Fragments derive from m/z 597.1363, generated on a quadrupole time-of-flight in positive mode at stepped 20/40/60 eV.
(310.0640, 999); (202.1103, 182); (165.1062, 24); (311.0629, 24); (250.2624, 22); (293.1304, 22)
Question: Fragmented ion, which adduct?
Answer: [2M+Na]+
Question: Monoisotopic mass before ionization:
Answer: 287.0747
Question: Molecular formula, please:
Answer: C13H18ClNO2S
Question: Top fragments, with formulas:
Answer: 310.0640 C13H18ClNNaO2S+
